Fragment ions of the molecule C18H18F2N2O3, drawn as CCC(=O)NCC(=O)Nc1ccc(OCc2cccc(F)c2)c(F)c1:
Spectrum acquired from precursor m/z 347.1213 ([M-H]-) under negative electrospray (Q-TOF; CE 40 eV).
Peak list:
mz,intensity,formula
104.015,6,
124.020,3,
125.028,66,C6H4FNO-
152.015,100,C7H3FNO2-
238.076,2,C11H11FN2O3-
